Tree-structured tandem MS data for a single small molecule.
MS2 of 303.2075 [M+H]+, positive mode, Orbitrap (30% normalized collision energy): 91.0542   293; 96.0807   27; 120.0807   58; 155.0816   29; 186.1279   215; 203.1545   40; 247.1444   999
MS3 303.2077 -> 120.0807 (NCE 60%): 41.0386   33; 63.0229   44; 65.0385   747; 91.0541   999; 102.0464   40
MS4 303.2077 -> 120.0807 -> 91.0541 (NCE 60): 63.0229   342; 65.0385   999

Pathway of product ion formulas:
C18H27N2O2+ -(C10H17NO2)-> C8H10N+ -(CH3N)-> C7H7+
Molecular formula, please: C18H26N2O2
Give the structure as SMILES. C12(CC1)CN(Cc1ccccc1)CC2NC(=O)OC(C)(C)C
